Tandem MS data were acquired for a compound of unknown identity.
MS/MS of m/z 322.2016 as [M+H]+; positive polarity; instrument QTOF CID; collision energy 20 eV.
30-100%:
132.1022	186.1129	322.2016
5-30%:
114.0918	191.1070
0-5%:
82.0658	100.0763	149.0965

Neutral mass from [M+H]+: 322.2016 - 1.0073 = 321.1943 Da.
At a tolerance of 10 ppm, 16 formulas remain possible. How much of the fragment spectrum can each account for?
C18H27NO4 +1.0 ppm, 99%
C15H28FNO5 -2.6 ppm, 86%
C11H24FN7O3 +5.8 ppm, 97%
Since C18H27NO4 explains more fragment intensity than any rival, it was chosen (+1.0 ppm, RDBE 6).
Explaining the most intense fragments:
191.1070 C12H15O2+, loss of C6H13NO2
186.1129 C9H16NO3+, loss of C9H12O
149.0965 C10H13O+, loss of C8H15NO3
132.1022 C6H14NO2+, loss of C12H14O2
114.0918 C6H12NO+, loss of C12H16O3
100.0763 C5H10NO+, loss of C13H18O3
Observed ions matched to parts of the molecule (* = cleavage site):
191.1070 *C(=O)CCOc1cc(C)cc(C)c1C
186.1129 *CCC(=O)N1CC(OC)CC1CO
149.0965 *COc1cc(C)cc(C)c1C
132.1022 *N1CC(OC)CC1CO
Identity: 1-[(2S,4R)-2-(hydroxymethyl)-4-methoxypyrrolidin-1-yl]-3-(2,3,5-trimethylphenoxy)propan-1-one, C18H27NO4, structure COC1CC(CO)N(C(=O)CCOc2cc(C)cc(C)c2C)C1.
